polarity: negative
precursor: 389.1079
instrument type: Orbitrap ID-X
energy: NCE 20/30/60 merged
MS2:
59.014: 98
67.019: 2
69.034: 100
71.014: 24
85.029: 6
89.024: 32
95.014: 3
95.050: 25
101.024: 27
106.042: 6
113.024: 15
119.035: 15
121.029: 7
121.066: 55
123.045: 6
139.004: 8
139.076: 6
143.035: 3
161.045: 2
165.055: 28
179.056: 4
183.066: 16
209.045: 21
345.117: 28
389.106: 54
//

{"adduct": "[M-H]-", "neutral_mass": "390.1162", "precursor_ion": "C16H21O11-", "formula": "C16H22O11", "rdbe": "6", "smiles": "C=CC1C(OC2OC(CO)C(O)C(O)C2O)OC=C(C(=O)O)C1CC(=O)O", "name": "Secologanoside", "reported_from": "Sinoadina racemosa, Poraqueiba guianensis, Olea europaea, Lonicera japonica and others"}
